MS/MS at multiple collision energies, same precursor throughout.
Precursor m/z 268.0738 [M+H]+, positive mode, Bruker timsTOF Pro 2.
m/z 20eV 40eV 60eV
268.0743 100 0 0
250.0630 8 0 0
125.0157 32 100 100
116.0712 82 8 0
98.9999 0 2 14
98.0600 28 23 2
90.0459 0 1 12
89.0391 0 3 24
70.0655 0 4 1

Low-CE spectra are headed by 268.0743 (C13H15ClNO3+); high-CE spectra are headed by 125.0157 (C7H6Cl+).
1. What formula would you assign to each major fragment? 125.0157 C7H6Cl+; 116.0712 C5H10NO2+; 98.0600 C5H8NO+; 90.0459 C7H6+; 89.0391 C7H5+
2. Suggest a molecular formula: C13H14ClNO3
3. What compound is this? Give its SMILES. O=C(O)C1CCN(C(=O)Cc2cccc(Cl)c2)C1
